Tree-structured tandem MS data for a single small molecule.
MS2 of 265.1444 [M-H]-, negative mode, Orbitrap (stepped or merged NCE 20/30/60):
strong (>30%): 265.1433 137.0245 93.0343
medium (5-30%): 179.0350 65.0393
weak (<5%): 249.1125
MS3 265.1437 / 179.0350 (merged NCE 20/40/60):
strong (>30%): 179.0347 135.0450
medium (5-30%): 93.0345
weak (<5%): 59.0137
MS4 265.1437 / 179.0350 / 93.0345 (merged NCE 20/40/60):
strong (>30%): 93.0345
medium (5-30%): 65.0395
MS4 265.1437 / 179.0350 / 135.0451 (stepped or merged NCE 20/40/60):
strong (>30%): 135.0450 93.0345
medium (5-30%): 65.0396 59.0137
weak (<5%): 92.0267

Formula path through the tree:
C15H21O4-, minus C6H14 gives C9H7O4-, minus C3H2O3 gives C6H5O-
C15H21O4-, minus C6H14 gives C9H7O4-, minus CO2 gives C8H7O2-
{"formula": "C15H22O4", "class": "Prenol lipids / Sesquiterpenoids", "np_class": "Terpenoids > Sesquiterpenoids", "smiles": "CC(C)CCCC(C)(O)c1ccc(C(=O)O)cc1O", "name": "S-Sydonic acid", "reported_from": "Aspergillus sydowii, Penicillium expansum, Penicillium aculeatum"}
